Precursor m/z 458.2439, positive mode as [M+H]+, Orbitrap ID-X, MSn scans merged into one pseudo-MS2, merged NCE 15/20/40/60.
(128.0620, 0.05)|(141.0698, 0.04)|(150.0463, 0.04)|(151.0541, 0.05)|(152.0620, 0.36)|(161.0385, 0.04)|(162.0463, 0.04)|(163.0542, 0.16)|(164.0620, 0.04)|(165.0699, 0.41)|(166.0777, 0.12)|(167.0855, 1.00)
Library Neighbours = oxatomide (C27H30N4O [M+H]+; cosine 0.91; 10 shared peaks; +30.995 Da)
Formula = C28H31N3O3
Fragments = 167.0855 C13H11+, 165.0699 C13H9+, 163.0542 C13H7+
Smiles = COC(=O)C(Cc1ccccc1)NC(=O)N1CCN(C(c2ccccc2)c2ccccc2)CC1
